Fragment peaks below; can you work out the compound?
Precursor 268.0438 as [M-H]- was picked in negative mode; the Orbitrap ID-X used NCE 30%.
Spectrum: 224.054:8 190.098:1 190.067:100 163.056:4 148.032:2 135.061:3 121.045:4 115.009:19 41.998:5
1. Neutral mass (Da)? 269.0522
2. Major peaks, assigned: 224.054 C11H11FNOS-; 190.067 C11H9FNO-; 121.045 C8H6F-; 115.009 C4H5NOS-; 41.998 CNO-
3. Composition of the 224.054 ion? C11H11FNOS-
4. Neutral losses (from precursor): CO2 (carbon dioxide) to 224.054
5. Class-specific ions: 41.998 = cyanate
6. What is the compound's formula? C12H12FNO3S
7. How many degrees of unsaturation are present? 7
8. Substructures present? carboxylic acid; lactam; thioether; benzene ring; aryl fluoride
9. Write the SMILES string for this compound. O=C(O)C1CSC(Cc2ccc(F)cc2)C(=O)N1
10. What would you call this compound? 6-(4-fluorobenzyl)-5-oxothiomorpholine-3-carboxylic acid
